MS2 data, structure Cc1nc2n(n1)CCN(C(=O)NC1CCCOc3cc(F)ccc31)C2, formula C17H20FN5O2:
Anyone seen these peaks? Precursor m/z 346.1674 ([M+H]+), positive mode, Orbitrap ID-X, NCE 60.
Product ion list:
# strong
109.044 125.039 165.071
# medium
117.070 137.076 150.047
# weak
115.054 139.098
